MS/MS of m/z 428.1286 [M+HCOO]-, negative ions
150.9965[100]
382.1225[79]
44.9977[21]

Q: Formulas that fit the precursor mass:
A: C20H21N3O3S (+0.1 ppm), C20H18F5NO (-1.2 ppm), C13H21N9OS2 (-1.7 ppm), C23H17F4N (+1.8 ppm), C15H22ClN7OS (+2.3 ppm); 61 CHNOPSFCl formulas within 5 ppm
Q: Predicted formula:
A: C20H21N3O3S
Q: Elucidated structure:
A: O=C(NCCn1cnc2ccsc2c1=O)C1(c2ccccc2)CCOCC1
Q: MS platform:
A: Orbitrap ID-X
Q: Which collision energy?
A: NCE 20
